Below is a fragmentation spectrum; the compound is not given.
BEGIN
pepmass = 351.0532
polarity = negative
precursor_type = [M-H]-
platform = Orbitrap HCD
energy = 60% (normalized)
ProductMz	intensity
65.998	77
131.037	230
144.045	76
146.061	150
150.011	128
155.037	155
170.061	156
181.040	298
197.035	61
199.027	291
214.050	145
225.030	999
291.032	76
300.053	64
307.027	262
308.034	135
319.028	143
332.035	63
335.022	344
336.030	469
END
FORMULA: C19H13ClN2O3
GROUPS: ketone, phenol, aniline nitrogen, benzene ring, indole, aryl chloride
NAME: Antifungal agent 1
SMILES: Cn1c2c(c3cc(O)ccc31)C(=O)C(Nc1ccc(Cl)cc1)=CC2=O
